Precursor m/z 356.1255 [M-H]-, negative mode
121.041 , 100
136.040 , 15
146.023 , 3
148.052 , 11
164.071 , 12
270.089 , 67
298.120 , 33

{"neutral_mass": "357.1325", "candidate_formulas": "C14H15F4N7 (+0.8 ppm), C18H19N3O5 (+0.9 ppm), C16H18F3N3O3 (+7.7 ppm), C18H20ClN5O (-8.0 ppm), C14H20F5N3S (+8.3 ppm); 78 CHNOPSFCl formulas within 10 ppm", "formula": "C18H19N3O5", "precursor_ion": "C18H18N3O5-", "smiles": "c1(OCC(=O)O)cccc(C(=O)N2CCc3ncnc(OCC)c3C2)c1", "instrument": "Bruker timsTOF Pro 2", "collision_energy": "40 eV", "ccs": "180.7"}
